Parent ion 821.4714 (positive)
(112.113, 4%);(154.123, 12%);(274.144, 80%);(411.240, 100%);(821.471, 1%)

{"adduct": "[2M+H]+", "formula": "C23H30N4O3", "fragments": "411.240 C23H31N4O3+; 274.144 C16H20NO3+; 154.123 C9H16NO+", "smiles": "CC1CCCC(C)N1C(=O)COc1ccc(C(=O)N2CCC(n3cccn3)C2)cc1", "instrument": "Bruker timsTOF Pro 2", "collision_energy": "stepped 20/40/60 eV", "ccs": "285.2"}
